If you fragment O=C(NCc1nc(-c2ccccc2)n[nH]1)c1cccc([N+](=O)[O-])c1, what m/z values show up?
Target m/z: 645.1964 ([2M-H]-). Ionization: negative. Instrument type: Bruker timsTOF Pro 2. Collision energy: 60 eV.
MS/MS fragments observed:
144.057 (6) 165.030 (100) 174.067 (17) 322.093 (13)
